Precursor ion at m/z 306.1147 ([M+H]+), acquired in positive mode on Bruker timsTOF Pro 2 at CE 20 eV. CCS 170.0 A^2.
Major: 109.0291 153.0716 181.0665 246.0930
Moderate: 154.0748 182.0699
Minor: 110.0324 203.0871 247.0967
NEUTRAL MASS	305.1063
CANDIDATE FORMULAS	C9H13F6N5 (-0.3 ppm), C10H20N5O2PS (-0.4 ppm), C16H16FNO4 (+3.6 ppm), C10H18F3NO6 (-3.9 ppm), C11H14F3N5O2 (-8.3 ppm); 39 CHNOPSFCl formulas within 10 ppm
FORMULA	C16H16FNO4
SMILES	COC(=O)C(NC(=O)c1ccc(C)o1)c1ccc(F)c(C)c1
NAME	methyl 2-(4-fluoro-3-methylphenyl)-2-[(5-methylfuran-2-yl)formamido]acetate
